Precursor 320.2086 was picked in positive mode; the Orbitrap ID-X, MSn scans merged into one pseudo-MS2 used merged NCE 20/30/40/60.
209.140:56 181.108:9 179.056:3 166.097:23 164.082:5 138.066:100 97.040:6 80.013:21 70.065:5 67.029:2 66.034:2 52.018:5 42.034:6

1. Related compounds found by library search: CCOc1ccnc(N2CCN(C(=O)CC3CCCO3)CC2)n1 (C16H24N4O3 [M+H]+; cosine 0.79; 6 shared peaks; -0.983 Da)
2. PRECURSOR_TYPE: [M+H]+
3. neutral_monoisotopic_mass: 319.2008
4. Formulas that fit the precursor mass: C16H25N5O2 (+1.6 ppm), C16H33NOS2 (+3.0 ppm), C15H30ClN3O2 (-4.2 ppm), C11H26ClN9 (+4.2 ppm); 6 CHNOPSFCl formulas within 5 ppm
5. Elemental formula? C16H25N5O2
6. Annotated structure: N1(C(=O)NC2CCCC2)CCN(c2ccc(OCC)nn2)CC1
